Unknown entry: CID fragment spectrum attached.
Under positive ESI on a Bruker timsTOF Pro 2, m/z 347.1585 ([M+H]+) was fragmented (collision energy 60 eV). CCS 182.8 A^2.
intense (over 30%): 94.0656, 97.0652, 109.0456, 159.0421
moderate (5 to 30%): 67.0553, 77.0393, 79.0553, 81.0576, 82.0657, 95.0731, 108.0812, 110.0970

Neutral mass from [M+H]+: 347.1585 - 1.0073 = 346.1512 Da.
Mass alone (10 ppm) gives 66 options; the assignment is C16H21F3N2O3, error +2.3 ppm, RDBE 6.
Assigned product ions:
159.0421 C8H6F3+, loss of C8H16N2O3
110.0970 C7H12N+, loss of C9H10F3NO3
97.0652 C6H9O+, loss of C10H13F3N2O2
95.0731 C6H9N+, loss of C10H13F3NO3
94.0656 C6H8N+, loss of C10H14F3NO3
82.0657 C5H8N+, loss of C11H14F3NO3
67.0553 C5H7+, loss of C11H15F3N2O3
Substructures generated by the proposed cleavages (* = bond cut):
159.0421 *Cc1ccc(C(F)(F)F)cc1
97.0652 *CC1(*)CCOCC1
Final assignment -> 3-[(4-hydroxyoxan-4-yl)methyl]-3-methyl-1-{[4-(trifluoromethyl)phenyl]methyl}urea, C16H21F3N2O3, C(F)(F)(F)c1ccc(CNC(=O)N(C)CC2(O)CCOCC2)cc1
